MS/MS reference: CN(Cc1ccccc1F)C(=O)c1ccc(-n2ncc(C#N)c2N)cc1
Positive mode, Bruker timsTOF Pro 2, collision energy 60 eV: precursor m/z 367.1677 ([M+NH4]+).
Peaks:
91.0547:999[C7H7+] 107.0499:163[C7H7O+] 115.0549:198 117.0704:125 119.0860:96 131.0497:125[C9H7O+] 132.0576:221 147.0810:141
Ion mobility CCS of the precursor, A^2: 181.6
